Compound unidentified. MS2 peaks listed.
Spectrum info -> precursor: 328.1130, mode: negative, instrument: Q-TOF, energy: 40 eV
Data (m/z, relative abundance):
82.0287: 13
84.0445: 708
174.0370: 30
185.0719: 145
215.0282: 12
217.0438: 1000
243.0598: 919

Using [M-H]-, the arithmetic 328.1130 + 1.0073 gives 329.1203 Da for M.
Got 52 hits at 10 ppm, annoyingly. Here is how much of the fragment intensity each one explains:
C10H19N9S2 -0.6 ppm, 100%
C15H13F2N7 +0.7 ppm, 100%
C17H19N3O2S +1.5 ppm, 100%
C12H14F3N7O -2.8 ppm, 100%
In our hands C17H19N3O2S and C10H19N9S2 covered the product ions equally; we went with C17H19N3O2S (+1.5 ppm, RDBE 10).
Interpreting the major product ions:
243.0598 C13H11N2OS-, loss of C4H7NO
217.0438 C11H9N2OS-, loss of C6H9NO
185.0719 C11H9N2O-, loss of C6H9NOS
84.0445 C4H6NO-, loss of C13H12N2OS
Give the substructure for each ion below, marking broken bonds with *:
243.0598 *CCSc1nc(=O)c(C)c(-c2ccccc2)[nH]1
217.0438 *Sc1nc(=O)c(C)c(-c2ccccc2)[nH]1
185.0719 *c1nc(=O)c(C)c(-c2ccccc2)[nH]1
84.0445 *N1CCCC1=O
The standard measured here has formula C17H19N3O2S and structure c1ccc(-c2[nH]c(SCCN3CCCC3=O)nc(=O)c2C)cc1.
